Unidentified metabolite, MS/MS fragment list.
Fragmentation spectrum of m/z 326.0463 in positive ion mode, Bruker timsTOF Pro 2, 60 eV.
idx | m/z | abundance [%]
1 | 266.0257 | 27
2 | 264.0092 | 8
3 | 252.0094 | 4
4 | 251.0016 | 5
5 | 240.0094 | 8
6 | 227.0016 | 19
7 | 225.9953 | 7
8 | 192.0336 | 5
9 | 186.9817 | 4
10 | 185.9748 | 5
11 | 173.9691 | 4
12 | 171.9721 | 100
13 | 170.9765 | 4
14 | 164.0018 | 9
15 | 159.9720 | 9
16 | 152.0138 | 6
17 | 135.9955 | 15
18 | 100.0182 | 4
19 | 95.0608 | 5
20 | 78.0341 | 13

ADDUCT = [M+H]+
FORMULA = C14H13Cl2N3O2
SMILES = COC(=O)C1CCc2nnc(-c3ccc(Cl)cc3Cl)n2C1
